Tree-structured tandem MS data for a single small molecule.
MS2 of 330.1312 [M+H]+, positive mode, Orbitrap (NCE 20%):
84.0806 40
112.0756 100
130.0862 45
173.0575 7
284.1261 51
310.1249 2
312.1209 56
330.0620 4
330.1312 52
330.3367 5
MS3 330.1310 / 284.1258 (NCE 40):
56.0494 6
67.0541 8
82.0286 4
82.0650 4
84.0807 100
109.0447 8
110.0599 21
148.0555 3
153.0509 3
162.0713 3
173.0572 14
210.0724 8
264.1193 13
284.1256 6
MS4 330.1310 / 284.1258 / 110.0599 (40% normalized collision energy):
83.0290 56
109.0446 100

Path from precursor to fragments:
C16H19F3NO3+, minus CH2O2 gives C15H17F3NO+, minus C9H9F3 gives C6H8NO+
Give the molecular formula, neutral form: C16H18F3NO3. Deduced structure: C(=O)(CC(c1ccccc1)C(F)(F)F)N1CCCC(C(=O)O)C1.
